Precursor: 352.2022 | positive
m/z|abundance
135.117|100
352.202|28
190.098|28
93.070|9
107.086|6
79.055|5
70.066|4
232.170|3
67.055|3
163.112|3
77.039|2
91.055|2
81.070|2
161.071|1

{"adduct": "[M+H]+", "formula": "C21H25N3O2", "precursor_ion": "C21H26N3O2+", "diagnostic_ions": "70.066 = pyrrolinium (proline/pyrrolidine immonium)", "smiles": "N#Cc1ccc(OC2CCN(C(=O)C3C4CC5CC(C4)CC3C5)C2)nc1", "instrument": "Bruker timsTOF Pro 2", "collision_energy": "20/40/60 eV combined", "ccs": "192.3"}
